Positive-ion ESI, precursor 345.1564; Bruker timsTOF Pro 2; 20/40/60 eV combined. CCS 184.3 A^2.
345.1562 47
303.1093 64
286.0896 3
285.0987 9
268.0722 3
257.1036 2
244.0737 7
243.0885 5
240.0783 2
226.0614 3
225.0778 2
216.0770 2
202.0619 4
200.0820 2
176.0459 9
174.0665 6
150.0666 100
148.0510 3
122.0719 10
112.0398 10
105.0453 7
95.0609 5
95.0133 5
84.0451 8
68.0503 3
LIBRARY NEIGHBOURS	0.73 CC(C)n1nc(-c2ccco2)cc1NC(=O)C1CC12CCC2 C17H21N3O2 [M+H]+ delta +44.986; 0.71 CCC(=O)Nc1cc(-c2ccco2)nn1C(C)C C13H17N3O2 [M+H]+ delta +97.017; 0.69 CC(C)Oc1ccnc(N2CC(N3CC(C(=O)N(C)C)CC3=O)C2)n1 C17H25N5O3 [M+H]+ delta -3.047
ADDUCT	[M+H]+
CANDIDATE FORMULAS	C17H20N4O4 (+1.9 ppm), C20H19F3N2 (-2.6 ppm), C11H21N8O3P (+4.9 ppm), C17H25FO4S (+9.8 ppm); 61 CHNOPSFCl formulas within 10 ppm
FORMULA	C17H20N4O4
FRAGMENTS	303.1093 C14H15N4O4+, 285.0987 C14H13N4O3+, 176.0459 C8H6N3O2+, 150.0666 C7H8N3O+, 122.0719 C6H8N3+, 112.0398 C5H6NO2+, 105.0453 C6H5N2+, 84.0451 C4H6NO+
NAME	2-(2,6-dioxopiperidin-4-yl)-N-[3-(furan-2-yl)-1-(propan-2-yl)-1H-pyrazol-5-yl]acetamide
SMILES	CC(C)n1nc(-c2ccco2)cc1NC(=O)CC1CC(=O)NC(=O)C1
